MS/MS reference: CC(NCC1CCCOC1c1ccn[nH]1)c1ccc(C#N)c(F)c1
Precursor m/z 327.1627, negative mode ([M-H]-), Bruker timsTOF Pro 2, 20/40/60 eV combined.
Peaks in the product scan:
{74.0049, 4}; {80.0382, 3} (C4H4N2-); {100.0202, 14}; {120.0258, 55} (C7H3FN-); {148.0567, 3} (C9H7FN-); {151.0878, 2} (C8H11N2O-); {165.1028, 19} (C9H13N2O-); {206.1300, 23} (C11H16N3O-); {327.1632, 100} (C18H20FN4O-)
Ion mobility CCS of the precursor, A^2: 179.8
